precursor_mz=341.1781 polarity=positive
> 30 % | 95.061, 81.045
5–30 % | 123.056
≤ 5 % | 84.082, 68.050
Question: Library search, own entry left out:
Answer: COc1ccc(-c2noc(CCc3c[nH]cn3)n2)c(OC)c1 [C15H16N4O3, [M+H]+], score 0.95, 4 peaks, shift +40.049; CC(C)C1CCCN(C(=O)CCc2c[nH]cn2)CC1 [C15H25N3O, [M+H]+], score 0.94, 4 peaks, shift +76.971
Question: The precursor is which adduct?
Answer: [M+H]+
Question: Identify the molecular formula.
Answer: C19H21FN4O
Question: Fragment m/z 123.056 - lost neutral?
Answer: C13H15FN2
Question: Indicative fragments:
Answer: 84.082 = tetrahydropyridinium (piperidine type)
Question: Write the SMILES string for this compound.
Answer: c1(C2CCN(C(=O)CCc3c[nH]cn3)CC2)c[nH]c2cc(F)ccc12
Question: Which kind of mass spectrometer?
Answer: Bruker timsTOF Pro 2
Question: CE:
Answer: 60 eV
Question: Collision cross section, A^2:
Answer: 191.4
